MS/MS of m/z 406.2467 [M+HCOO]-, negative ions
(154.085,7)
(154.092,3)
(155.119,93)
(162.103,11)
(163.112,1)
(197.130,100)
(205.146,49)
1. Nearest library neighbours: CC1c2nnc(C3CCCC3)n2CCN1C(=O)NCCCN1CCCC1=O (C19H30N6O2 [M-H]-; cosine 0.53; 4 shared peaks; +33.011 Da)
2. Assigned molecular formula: C19H31N5O2
3. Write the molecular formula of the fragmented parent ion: C20H32N5O4-
4. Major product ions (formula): 205.146 C11H17N4-, 197.130 C10H17N2O2-, 155.119 C8H15N2O-
5. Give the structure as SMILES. CCC(C)C(NC(C)=O)C(=O)N1CCn2c(C3CCCC3)nnc2C1C
6. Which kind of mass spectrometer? Bruker timsTOF Pro 2
7. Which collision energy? 40 eV
8. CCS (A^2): 201.5
